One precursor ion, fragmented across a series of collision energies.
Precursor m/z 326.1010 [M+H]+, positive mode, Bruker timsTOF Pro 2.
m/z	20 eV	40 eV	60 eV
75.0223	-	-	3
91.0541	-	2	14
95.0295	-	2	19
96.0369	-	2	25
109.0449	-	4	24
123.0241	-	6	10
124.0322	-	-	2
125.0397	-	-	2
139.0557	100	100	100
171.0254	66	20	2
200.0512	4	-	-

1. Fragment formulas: 171.0254 C8H5F2O2+; 139.0557 C8H8FO+; 109.0449 C7H6F+; 96.0369 C6H5F+; 95.0295 C6H4F+; 91.0541 C7H7+
2. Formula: C16H14F3NO3
3. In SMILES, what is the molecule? COc1ccc(CNC(=O)c2ccccc2OC(F)F)c(F)c1
